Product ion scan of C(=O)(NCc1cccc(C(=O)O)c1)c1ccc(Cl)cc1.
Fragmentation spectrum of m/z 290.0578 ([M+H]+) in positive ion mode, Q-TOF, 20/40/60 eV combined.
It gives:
S (> 30 %)	135.0445,138.9949,272.0479
M (5–30 %)	77.0392,79.0548,89.0391,107.0495,111.0000
W (≤ 5 %)	91.0546,117.0337,290.0582
